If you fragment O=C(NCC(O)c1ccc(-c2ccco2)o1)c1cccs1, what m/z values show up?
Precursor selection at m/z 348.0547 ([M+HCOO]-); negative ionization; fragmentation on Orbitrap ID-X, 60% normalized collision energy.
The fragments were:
Major: m/z 44.9977 82.9955 84.0085
Moderate: m/z 41.9980 79.0184 105.0340 168.0117
Minor: m/z 41.0028 77.0392 123.0446 133.0288 135.0446 140.0170 190.0504
